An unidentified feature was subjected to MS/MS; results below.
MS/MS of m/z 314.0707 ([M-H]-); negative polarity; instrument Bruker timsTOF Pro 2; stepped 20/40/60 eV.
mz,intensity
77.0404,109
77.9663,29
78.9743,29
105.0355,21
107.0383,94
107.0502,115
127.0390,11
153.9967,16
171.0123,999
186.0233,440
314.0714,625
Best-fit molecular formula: C13H17NO6S
Resolved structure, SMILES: COc1ccccc1S(=O)(=O)NC1(C(=O)O)CCOCC1
Molecule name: 4-(2-methoxybenzenesulfonamido)oxane-4-carboxylic acid
